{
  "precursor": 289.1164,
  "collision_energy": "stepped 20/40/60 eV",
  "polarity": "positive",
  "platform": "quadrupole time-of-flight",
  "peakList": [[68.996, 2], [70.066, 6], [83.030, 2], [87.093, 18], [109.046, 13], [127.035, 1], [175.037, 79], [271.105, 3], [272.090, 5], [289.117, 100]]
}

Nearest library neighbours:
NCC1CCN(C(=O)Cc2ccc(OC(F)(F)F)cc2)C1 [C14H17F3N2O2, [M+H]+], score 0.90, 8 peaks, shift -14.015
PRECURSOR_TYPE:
[M+H]+
Formula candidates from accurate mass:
C13H15F3N2O2 (+1.9 ppm), C10H16F4N2O3 (-2.0 ppm), C16H14F2N2O (+5.9 ppm), C10H16N4O6 (+7.4 ppm); 34 CHNOPSFCl formulas within 10 ppm
State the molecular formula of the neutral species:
C13H15F3N2O2
Can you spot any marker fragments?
70.066 = pyrrolinium (proline/pyrrolidine immonium)
Can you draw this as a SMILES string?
NC1CCN(C(=O)Cc2ccc(OC(F)(F)F)cc2)C1
